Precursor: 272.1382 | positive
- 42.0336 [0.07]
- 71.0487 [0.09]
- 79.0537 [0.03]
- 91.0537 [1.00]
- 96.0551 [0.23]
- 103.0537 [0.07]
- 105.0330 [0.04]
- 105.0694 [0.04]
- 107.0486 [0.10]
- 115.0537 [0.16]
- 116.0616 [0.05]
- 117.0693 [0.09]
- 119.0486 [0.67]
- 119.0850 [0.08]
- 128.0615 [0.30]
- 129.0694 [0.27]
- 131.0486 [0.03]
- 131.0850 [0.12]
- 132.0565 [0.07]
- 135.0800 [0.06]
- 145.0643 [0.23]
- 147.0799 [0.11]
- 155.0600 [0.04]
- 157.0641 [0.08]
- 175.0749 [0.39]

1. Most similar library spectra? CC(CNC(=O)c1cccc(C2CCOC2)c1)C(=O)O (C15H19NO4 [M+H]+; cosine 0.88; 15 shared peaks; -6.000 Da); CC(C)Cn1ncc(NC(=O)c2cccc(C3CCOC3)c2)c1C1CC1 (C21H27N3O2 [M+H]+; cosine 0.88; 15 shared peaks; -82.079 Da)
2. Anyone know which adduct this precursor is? [M+H]+
3. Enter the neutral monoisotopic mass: 271.1321
4. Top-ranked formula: C15H17N3O2
5. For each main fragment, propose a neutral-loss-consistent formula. 175.0749 C11H11O2+, 129.0694 C10H9+, 128.0615 C10H8+, 119.0486 C8H7O+, 91.0537 C7H7+
6. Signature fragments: 91.0537 = benzyl/tropylium
7. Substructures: amide, benzene ring, pyrazole
8. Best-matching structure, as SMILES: C1CC(c2cccc(C(=O)Nc3cnn(C)c3)c2)CO1
9. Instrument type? Orbitrap ID-X
10. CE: NCE 60%
